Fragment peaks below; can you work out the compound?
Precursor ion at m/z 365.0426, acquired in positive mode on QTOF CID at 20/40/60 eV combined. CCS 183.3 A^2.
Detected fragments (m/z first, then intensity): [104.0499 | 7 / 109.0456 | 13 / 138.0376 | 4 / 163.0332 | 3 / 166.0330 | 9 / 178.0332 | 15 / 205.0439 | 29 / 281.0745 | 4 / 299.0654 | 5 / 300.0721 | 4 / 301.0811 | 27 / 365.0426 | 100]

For [M+H]+ the neutral molecule weighs 365.0426 - 1.0073 = 364.0353.
The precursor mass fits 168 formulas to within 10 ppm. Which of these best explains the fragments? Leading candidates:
C10H12F4N2O6S +0.3 ppm, 100%
C8H15ClF2N6O2S2 -0.3 ppm, 94%
C16H13FN2O3S2 +0.4 ppm, 100%
C9H19ClFN4O2PS2 -1.7 ppm, 94%
Tied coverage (C16H13FN2O3S2 / C10H12F4N2O6S). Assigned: C16H13FN2O3S2 | +0.4 ppm | RDBE 11
Top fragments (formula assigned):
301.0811 C16H14FN2OS+, loss of sulfur dioxide (O2S)
299.0654 C16H12FN2OS+, loss of H2O2S
281.0745 C16H13N2OS+, loss of FHO2S
109.0456 C7H6F+, loss of C9H8N2O3S2; fluorobenzyl
Annotation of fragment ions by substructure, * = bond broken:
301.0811 *CCc1c(C*)sc2nc(Cc3ccccc3F)[nH]c(=O)c12
299.0654 *CCc1c(C*)sc2nc(Cc3ccccc3F)[nH]c(=O)c12
109.0456 *Cc1ccccc1F
Output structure c1cccc(Cc2nc3sc4c(c3c(=O)[nH]2)CCS(=O)(=O)C4)c1F, formula C16H13FN2O3S2.
